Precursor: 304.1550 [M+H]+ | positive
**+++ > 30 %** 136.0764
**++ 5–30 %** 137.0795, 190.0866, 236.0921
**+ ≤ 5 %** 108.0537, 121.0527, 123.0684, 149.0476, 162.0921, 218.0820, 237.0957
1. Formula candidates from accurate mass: C17H21NO4 (+2.2 ppm), C10H18FN7O3 (+7.3 ppm), C7H23Cl2N9 (+7.8 ppm); 23 CHNOPSFCl formulas within 10 ppm
2. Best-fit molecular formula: C17H21NO4
3. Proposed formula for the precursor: C17H22NO4+
4. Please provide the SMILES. COc1ccc(N2CC(C(=O)OC(C)C3CC3)CC2=O)cc1
5. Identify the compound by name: 1-cyclopropylethyl 1-(4-methoxyphenyl)-5-oxopyrrolidine-3-carboxylate
6. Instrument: Bruker timsTOF Pro 2
7. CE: 40 eV
8. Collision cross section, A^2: 177.0
